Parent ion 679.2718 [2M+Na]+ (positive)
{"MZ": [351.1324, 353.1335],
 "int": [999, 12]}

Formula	C18H20N2O4
Fragments	351.1324 C18H20N2NaO4+
Rdbe	10
Instrument	Bruker timsTOF Pro 2
Collision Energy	20/40/60 eV combined
Ccs	244.3
